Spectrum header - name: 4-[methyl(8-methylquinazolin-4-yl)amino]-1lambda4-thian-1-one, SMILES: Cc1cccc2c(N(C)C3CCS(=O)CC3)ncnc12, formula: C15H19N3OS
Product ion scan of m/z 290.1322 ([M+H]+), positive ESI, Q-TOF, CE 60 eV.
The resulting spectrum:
'174.1033','100.0';
'172.0876','29.0';
'171.0889','8.0';
'159.0829','22.9';
'157.0764','16.8';
'157.0643','23.4';
'145.0767','44.9';
'143.0611','44.2';
'142.0533','16.2';
'132.0701','29.2';
'131.0617','12.2';
'130.0657','7.1';
'120.0806','7.3';
'118.0660','23.3';
'117.0577','7.2';
'117.0372','43.2';
'116.0499','22.3';
'91.0551','13.4';
'89.0063','27.8';
'62.9909','6.4'
